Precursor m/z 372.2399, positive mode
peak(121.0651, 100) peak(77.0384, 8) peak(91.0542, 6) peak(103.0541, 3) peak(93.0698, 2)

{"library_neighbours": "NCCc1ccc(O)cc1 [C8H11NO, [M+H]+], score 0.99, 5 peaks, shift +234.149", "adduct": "[M+H]+", "formula": "C20H29N5O2", "precursor_ion": "C20H30N5O2+", "fragments": "121.0651 C8H9O+, 91.0542 C7H7+, 77.0384 C6H5+", "groups": "urea; benzene ring; piperidine", "name": "N-[(2-methyl-4-propoxyphenyl)methyl]-3-[(1H-1,2,3-triazol-1-yl)methyl]piperidine-1-carboxamide", "smiles": "CCCOc1ccc(CNC(=O)N2CCCC(Cn3ccnn3)C2)c(C)c1", "instrument": "Bruker timsTOF Pro 2", "collision_energy": "60 eV", "ccs": "199.9"}
